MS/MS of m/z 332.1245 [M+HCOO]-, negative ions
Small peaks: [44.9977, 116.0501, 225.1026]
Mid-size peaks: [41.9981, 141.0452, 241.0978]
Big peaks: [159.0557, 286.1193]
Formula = C15H17N3O3
Precursor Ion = C16H18N3O5-
Fragments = 286.1193 C15H16N3O3-, 241.0978 C14H13N2O2-, 159.0557 C9H7N2O-, 141.0452 C9H5N2-, 41.9981 CNO-
Groups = amide, alcohol, benzene ring, indole, piperidine
Name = 4-hydroxy-1-(1H-indole-7-carbonyl)piperidine-4-carboxamide
Smiles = O=C(N)C1(O)CCN(C(=O)c2cccc3cc[nH]c23)CC1
Instrument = Orbitrap ID-X
Collision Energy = NCE 15/20/60 merged
